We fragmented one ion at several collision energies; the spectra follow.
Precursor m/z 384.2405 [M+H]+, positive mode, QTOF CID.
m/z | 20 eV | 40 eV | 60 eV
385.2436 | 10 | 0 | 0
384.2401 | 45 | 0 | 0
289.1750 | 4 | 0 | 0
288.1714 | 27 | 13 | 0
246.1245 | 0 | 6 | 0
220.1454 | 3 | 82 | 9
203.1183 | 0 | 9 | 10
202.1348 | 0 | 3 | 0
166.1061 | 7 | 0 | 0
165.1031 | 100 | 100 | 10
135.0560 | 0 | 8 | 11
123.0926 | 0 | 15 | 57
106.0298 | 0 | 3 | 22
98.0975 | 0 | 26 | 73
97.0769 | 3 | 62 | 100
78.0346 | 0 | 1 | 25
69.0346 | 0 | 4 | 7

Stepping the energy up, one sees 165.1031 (C9H13N2O+) lose its lead to 97.0769 (C5H9N2+).
Formula: C21H29N5O2
Smiles: Cc1cc(C)n(C(C)CC(=O)N2CCC(CNC(=O)c3ccccn3)CC2)n1
